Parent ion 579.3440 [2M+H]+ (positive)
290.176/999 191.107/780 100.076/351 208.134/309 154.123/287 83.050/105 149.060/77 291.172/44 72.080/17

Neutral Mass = 289.1678
Formula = C17H23NO3
Groups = amide; benzene ring
Smiles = CC1CC1C(=O)NCC(C)(C)c1ccc2c(c1)OCCO2
Instrument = Bruker timsTOF Pro 2
Collision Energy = 40 eV
Ccs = 240.9
